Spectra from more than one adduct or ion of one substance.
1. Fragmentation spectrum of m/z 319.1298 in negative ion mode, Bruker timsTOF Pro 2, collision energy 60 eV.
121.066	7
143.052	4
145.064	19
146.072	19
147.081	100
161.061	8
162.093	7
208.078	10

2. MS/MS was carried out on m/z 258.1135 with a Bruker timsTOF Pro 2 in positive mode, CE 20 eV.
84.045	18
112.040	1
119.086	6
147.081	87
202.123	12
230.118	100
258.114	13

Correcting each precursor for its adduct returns 274.1316 from 319.1298 as [M+HCOO]-, 274.1328 from 258.1135 as [M+H-NH3]+.
{"formula": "C15H18N2O3", "fragments": "from the [M+H-NH3]+ precursor, 230.118 C14H16NO2+, 202.123 C13H16NO+, 147.081 C10H11O+, 119.086 C9H11+, 84.045 C4H6NO+", "smiles": "Cc1cc2c(cc1C)C(C(=O)NC1(C(N)=O)CC1)CO2", "name": "N-(1-carbamoylcyclopropyl)-5,6-dimethyl-2,3-dihydro-1-benzofuran-3-carboxamide"}
